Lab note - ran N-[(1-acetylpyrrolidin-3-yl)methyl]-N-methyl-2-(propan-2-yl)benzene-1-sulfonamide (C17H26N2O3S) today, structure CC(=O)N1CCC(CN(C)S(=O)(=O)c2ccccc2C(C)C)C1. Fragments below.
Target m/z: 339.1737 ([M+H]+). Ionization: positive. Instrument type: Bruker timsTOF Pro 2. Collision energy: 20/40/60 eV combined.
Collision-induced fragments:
**+++ (above 30% of base peak)** 339.1740 [C17H27N2O3S+]
**++ (5-30%)** 297.1635 [C15H25N2O2S+],91.0544 [C7H7+],84.0808 [C5H10N+],112.0760 [C6H10NO+],135.0270 [C8H7S+],83.0730 [C5H9N+],148.0341 [C9H8S+],147.0269 [C9H7S+],82.0652 [C5H8N+],165.0374 [C9H9OS+]
**+ (below 5%)** 137.0426 [C8H9S+],68.0496 [C4H6N+]
CCS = 175.0
